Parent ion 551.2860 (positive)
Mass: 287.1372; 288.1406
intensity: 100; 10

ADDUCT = [2M+Na]+
NEUTRAL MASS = 264.1474
FORMULA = C14H20N2O3
FRAGMENTS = 287.1372 C14H20N2NaO3+
INSTRUMENT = Bruker timsTOF Pro 2
COLLISION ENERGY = 20 eV
CCS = 232.2
